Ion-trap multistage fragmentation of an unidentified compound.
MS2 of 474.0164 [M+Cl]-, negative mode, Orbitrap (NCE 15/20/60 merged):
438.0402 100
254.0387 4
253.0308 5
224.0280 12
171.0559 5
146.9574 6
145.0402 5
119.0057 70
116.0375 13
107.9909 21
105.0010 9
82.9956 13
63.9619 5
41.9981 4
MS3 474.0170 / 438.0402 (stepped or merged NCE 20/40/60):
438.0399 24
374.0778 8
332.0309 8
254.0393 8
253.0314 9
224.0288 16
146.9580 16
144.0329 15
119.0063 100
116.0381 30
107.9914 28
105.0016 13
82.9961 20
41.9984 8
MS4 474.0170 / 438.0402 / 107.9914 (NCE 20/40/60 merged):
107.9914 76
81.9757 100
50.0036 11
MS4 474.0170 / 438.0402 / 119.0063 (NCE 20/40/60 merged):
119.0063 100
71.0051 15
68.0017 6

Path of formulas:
C18H15ClF2N3O4S2-, minus ClH gives C18H14F2N3O4S2-, minus C13H12F2N2O4S gives C5H2NS-
C18H15ClF2N3O4S2-, minus ClH gives C18H14F2N3O4S2-, minus C15H13NO3S2 gives C3HF2N2O-
{"formula": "C18H15F2N3O4S2", "smiles": "CC1CC(NC(=O)c2ccc(-c3noc(C(F)F)n3)cc2)c2ccsc2S1(=O)=O"}
